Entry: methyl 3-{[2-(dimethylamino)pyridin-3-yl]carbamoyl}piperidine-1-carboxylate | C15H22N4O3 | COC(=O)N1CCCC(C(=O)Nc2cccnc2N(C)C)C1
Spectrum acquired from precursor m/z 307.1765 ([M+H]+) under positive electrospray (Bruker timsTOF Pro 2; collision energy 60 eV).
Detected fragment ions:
[70.0670,30] C4H8N+, [80.0506,15] C5H6N+, [82.0666,28] C5H8N+, [93.0459,16] C5H5N2+, [94.0539,21] C5H6N2+, [95.0615,46] C5H7N2+, [96.0819,16] C6H10N+, [107.0609,13] C6H7N2+, [120.0565,17] C6H6N3+, [121.0406,19] C6H5N2O+, [121.0639,15], [122.0721,21] C6H8N3+, [123.0801,100], [132.0566,16] C7H6N3+, [134.0723,92] C7H8N3+, [136.0873,13] C7H10N3+, [138.1036,35] C7H12N3+, [142.0868,30] C7H12NO2+, [149.0589,24], [164.0825,18] C8H10N3O+
